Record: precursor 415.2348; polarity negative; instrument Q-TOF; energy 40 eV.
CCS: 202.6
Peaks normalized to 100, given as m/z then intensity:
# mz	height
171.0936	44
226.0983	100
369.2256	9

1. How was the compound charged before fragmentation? [M+HCOO]-
2. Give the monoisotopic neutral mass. 370.2369
3. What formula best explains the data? C21H30N4O2
4. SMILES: O=C(NCc1cc(N(C)C)nc2ccccc12)N1CCOCC1CC(C)C
